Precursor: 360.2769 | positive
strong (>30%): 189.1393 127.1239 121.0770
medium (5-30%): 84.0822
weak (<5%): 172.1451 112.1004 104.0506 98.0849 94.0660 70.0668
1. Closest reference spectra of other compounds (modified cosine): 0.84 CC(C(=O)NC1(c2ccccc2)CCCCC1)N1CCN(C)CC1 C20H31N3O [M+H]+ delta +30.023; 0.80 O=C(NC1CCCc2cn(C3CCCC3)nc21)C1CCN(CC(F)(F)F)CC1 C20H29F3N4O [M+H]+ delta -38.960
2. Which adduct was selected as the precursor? [M+H]+
3. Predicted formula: C20H33N5O
4. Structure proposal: CC(C(=O)NC1CCCc2cn(C3CCCC3)nc21)N1CCN(C)CC1
5. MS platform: Bruker timsTOF Pro 2
6. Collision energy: 40 eV
